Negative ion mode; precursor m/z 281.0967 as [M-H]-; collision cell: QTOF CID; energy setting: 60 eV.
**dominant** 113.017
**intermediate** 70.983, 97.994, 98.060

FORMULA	C13H18N2O3S
FRAGMENTS	113.017 C4H5N2S-, 98.060 C5H8NO-
SMILES	c1sc(CNC(=O)C2C(C)(C)C2(C)C)nc1C(=O)O
